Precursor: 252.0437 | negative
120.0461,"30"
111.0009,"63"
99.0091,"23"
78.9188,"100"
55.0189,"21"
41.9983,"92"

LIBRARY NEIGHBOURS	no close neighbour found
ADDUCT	[M-H]-
CANDIDATE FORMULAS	C11H4FN7 (-1.0 ppm), C12H12ClNO3 (+1.6 ppm), C10H11N3O3S (-4.5 ppm); 13 CHNOPSFCl formulas within 5 ppm
FORMULA	C12H12ClNO3
INSTRUMENT	Orbitrap ID-X
COLLISION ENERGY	60% (normalized)
